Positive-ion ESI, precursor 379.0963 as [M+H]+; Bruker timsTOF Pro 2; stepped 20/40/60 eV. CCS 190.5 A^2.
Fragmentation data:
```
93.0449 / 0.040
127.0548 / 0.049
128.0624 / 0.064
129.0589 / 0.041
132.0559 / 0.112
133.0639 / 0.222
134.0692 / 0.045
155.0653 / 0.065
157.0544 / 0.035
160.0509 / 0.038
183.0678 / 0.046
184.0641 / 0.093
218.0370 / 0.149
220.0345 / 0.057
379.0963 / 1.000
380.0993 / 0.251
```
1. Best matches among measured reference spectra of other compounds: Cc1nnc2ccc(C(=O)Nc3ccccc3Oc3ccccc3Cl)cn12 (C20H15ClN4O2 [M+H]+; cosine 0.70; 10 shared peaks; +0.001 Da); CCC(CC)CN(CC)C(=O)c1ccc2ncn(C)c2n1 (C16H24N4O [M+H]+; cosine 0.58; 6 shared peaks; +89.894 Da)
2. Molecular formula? C20H15ClN4O2
3. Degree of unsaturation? 15
4. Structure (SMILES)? c1cc(Oc2ccccc2Cl)ccc1NC(=O)c1ccc2nnc(C)n2c1
